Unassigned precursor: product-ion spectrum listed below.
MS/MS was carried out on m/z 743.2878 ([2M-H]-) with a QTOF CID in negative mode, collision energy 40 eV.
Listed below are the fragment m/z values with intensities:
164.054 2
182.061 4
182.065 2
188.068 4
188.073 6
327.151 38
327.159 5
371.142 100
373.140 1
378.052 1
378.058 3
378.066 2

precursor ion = C40H41F2N4O8-
formula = C20H21FN2O4
groups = carboxylic acid, amide, benzene ring, aryl fluoride
name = 2-{2-[(3,4-dimethylphenyl)formamido]-N-[(4-fluorophenyl)methyl]acetamido}acetic acid
smiles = Cc1ccc(C(=O)NCC(=O)N(CC(=O)O)Cc2ccc(F)cc2)cc1C
